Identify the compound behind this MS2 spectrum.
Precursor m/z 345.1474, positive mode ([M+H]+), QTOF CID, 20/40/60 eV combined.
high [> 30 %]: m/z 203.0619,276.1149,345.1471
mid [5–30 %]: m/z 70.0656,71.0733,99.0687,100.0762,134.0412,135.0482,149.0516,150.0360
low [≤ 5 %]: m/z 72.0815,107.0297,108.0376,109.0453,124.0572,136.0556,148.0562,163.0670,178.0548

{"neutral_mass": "344.1397", "precursor_ion": "C16H18FN6O2+", "fragments": "276.1149 C14H15FN3O2+, 203.0619 C11H8FN2O+, 70.0656 C4H8N+", "diagnostic_ions": "109.0453 = fluorobenzyl", "formula": "C16H17FN6O2", "rdbe": "11", "groups": "secondary amine; benzene ring; morpholine; aryl fluoride", "smiles": "C(c1ccc(-c2noc(C3CNCC(C)O3)n2)cc1F)n1cncn1"}
